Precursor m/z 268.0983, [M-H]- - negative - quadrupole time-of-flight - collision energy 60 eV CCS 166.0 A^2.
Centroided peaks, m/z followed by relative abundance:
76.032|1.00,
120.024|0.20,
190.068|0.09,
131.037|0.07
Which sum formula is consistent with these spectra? C16H15NO3. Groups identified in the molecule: ester; amide; methoxy; benzene ring. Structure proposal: COC(=O)c1ccc(C(=O)Nc2ccccc2C)cc1.
